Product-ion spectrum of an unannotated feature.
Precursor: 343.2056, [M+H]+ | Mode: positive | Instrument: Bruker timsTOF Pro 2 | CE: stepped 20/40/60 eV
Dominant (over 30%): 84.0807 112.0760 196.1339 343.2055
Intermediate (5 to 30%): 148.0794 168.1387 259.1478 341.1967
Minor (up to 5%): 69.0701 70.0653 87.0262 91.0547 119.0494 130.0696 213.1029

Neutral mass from [M+H]+: 343.2056 - 1.0073 = 342.1983 Da.
The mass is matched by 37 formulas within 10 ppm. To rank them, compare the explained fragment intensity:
C17H30N2O3S +1.8 ppm, 97%
C10H27FN8O2S +6.3 ppm, 95%
C13H26N8OS +9.6 ppm, 93%
C17H27FN2O4 +8.3 ppm, 84%
C14H26N6O4 -9.4 ppm, 84%
Tie-break: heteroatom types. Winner C17H30N2O3S (+1.8 ppm, RDBE 4); runner-up C10H27FN8O2S needs more element kinds.
Formulas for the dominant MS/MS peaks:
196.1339 C11H18NO2+, loss of C6H13NOS
168.1387 C10H18NO+, loss of C7H13NO2S
148.0794 C6H14NOS+, loss of C11H17NO2
112.0760 C6H10NO+, loss of C11H21NO2S
84.0807 C5H10N+, loss of C12H21NO3S; tetrahydropyridinium (piperidine type)
Fragment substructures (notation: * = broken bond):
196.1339 *C(=O)C1CCCN(C(=O)C(C)CC)C1
168.1387 *C1CCCN(C(=O)C(C)CC)C1
148.0794 *N1CCS(=O)C(C)C1C
84.0807 *C1CCCN(*)C1
The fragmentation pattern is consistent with CCC(C)C(=O)N1CCCC(C(=O)N2CCS(=O)C(C)C2C)C1, formula C17H30N2O3S.
